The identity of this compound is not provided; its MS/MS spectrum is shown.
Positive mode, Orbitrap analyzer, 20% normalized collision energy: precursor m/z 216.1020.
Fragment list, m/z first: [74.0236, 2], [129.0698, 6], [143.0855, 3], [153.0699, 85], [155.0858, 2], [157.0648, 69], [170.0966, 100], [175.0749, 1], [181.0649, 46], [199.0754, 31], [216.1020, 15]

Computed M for [M+H]+: 216.1020 - 1.0073 = 215.0947
6 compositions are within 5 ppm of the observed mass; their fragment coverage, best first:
C13H13NO2 +0.4 ppm, 86%
C5H15ClFN5O -0.9 ppm, 29%
C10H14FNO3 -4.9 ppm, 1%
C6H13N7S -2.7 ppm, 0%
m/z 170.0966 cannot arise from C5H15ClFN5O, but from C13H13NO2 it is readily C12H12N+.
With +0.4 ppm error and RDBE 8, C13H13NO2 fits the fragments better than the alternatives.
Given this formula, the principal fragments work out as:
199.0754 C13H11O2+, loss of ammonia (H3N)
181.0649 C13H9O+, loss of H5NO
170.0966 C12H12N+, loss of formic acid (or H2O + CO) (CH2O2)
153.0699 C12H9+, loss of CH5NO2
129.0698 C10H9+, loss of C3H5NO2
Rough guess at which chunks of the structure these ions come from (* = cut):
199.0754 *C(Cc1cccc2ccccc12)C(=O)O
181.0649 *C(=O)C(*)Cc1cccc2ccccc12
170.0966 *C(N)Cc1cccc2ccccc12
153.0699 *C(*)Cc1cccc2ccccc12
Candidate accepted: NC(Cc1cccc2ccccc12)C(=O)O, C13H13NO2.
To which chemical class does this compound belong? Benzenoids / Naphthalenes
